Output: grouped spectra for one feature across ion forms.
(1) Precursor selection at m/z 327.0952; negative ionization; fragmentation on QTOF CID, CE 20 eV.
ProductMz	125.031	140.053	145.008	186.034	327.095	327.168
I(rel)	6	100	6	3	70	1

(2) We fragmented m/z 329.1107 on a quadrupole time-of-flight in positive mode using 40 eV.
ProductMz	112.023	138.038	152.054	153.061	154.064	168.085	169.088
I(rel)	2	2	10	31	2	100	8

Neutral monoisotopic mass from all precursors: 328.1025 from 327.0952 as [M-H]-; 328.1034 from 329.1107 as [M+H]+.
Q: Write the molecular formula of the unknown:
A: C13H20N4O2S2
Q: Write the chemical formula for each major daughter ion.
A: from the [M+H]+ precursor, 168.085 C9H14NS+, 153.061 C8H11NS+, 152.054 C8H10NS+
Q: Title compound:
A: N-[1-(4-tert-butyl-1,3-thiazol-2-yl)ethyl]-1-methyl-1H-pyrazole-4-sulfonamide
Q: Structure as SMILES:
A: CC(NS(=O)(=O)c1cnn(C)c1)c1nc(C(C)(C)C)cs1
